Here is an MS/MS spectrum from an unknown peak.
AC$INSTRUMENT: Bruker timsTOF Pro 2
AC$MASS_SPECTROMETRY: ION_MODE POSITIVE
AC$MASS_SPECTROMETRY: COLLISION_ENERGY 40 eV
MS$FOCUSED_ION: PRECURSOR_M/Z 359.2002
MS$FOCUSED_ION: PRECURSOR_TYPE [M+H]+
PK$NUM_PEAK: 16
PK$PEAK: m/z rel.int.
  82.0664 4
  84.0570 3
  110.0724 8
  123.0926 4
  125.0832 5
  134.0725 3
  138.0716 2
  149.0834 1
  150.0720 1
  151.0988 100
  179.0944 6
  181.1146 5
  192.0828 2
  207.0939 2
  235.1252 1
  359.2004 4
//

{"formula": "C18H23FN6O", "groups": "amide, tertiary amine, aniline nitrogen, benzene ring, piperazine, aryl fluoride", "smiles": "Cc1nnc2n1CC(C(=O)N1CCN(c3ccc(F)cc3)CC1)N(C)C2"}
